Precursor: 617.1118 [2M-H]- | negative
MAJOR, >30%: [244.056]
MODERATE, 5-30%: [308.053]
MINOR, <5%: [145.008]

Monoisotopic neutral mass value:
309.0595
Assigned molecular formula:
C10H13F2N3O4S
Major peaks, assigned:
244.056 C9H11FN3O2S-
Best-matching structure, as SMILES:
Cc1[nH]ncc1S(=O)(=O)N1CCC(C(=O)O)C(F)(F)C1
Instrument:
Bruker timsTOF Pro 2
CE:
40 eV
Collision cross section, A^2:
218.3
